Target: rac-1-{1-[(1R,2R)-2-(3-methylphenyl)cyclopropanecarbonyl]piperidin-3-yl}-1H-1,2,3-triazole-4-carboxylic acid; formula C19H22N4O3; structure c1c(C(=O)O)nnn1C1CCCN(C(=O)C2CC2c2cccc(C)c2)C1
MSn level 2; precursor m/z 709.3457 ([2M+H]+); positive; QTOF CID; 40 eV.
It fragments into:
242.154	100	C16H20NO+
84.081	60	C5H10N+
355.177	42	C19H23N4O3+
159.081	31	C11H11O+
283.181	11
153.115	11	C7H13N4+
131.087	6	C10H11+
